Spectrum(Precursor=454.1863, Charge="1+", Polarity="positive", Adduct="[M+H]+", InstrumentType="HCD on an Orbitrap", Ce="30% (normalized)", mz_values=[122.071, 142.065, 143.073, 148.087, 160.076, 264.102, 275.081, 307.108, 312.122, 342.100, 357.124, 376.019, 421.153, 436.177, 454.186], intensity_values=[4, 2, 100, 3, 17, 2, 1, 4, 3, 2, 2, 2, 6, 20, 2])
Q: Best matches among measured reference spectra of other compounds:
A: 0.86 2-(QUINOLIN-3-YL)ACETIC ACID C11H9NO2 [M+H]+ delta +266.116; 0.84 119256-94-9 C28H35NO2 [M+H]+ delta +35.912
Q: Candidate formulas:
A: C15H29Cl2F4N7 (-1.6 ppm), C13H27F4N7O4S (+2.0 ppm), C26H23N5O3 (-2.4 ppm), C12H32ClN7O7S (+3.9 ppm); 100 CHNOPSFCl formulas within 5 ppm
Q: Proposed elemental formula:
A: C26H23N5O3
Q: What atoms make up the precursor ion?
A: C26H24N5O3+
Q: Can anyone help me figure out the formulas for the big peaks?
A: 436.177 C26H22N5O2+; 421.153 C25H19N5O2+; 307.108 C18H15N2O3+; 160.076 C10H10NO+; 143.073 C10H9N+
Q: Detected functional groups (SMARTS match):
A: amide; methoxy; benzene ring; pyridine; pyrazole; pyrimidine
Q: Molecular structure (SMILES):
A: COc1ccc(NC(=O)c2cc(C)nc3cc(C)nn23)cc1OCc1ccc2ccccc2n1
